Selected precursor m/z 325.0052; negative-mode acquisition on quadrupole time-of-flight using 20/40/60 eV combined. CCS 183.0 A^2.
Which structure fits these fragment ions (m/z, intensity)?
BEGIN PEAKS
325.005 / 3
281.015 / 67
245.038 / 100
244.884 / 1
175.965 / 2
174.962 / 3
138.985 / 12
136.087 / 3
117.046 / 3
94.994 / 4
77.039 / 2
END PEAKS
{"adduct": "[M-H]-", "neutral_losses": "CO2 (carbon dioxide) to 281.015", "formula": "C13H11ClN2O4S", "smiles": "O=C(O)c1cc(S(=O)(=O)NCc2ccccn2)ccc1Cl"}
